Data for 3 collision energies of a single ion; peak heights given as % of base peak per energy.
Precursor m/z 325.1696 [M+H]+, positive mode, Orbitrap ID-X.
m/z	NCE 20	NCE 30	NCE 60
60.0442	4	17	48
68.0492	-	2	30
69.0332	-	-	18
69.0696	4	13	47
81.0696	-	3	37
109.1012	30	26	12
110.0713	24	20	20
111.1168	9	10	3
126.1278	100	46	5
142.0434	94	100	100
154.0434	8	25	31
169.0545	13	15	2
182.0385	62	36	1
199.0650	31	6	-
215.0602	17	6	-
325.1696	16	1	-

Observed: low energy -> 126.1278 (C8H16N+) base peak; high energy -> 142.0434 (C5H8N3S+) base peak.
Major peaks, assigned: 199.0650 C7H11N4OS+, 182.0385 C7H8N3OS+, 169.0545 C6H9N4S+, 154.0434 C6H8N3S+, 142.0434 C5H8N3S+, 126.1278 C8H16N+, 110.0713 C5H8N3+, 109.1012 C8H13+. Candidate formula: C15H24N4O2S. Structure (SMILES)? CC1CCCC(NC(=O)C[S+]([O-])c2n[nH]c(C3CC3)n2)C1C.
